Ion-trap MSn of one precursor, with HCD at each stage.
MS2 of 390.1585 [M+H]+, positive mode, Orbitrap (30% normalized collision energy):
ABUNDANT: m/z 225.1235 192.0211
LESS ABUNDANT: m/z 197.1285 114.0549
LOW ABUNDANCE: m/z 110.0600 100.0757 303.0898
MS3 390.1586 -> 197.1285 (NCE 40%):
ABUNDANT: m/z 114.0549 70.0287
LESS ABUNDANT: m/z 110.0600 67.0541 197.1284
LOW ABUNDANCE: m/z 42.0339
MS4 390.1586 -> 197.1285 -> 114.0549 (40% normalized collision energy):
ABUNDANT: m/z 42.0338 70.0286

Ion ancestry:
C20H25ClN3O3+ -(C10H8ClNO)-> C10H17N2O2+ -(C5H9N)-> C5H8NO2+
Formula: C20H24ClN3O3
Smiles: Cn1c(C(=O)N2CCCC(C(=O)N3CCOCC3)C2)c(Cl)c2ccccc21
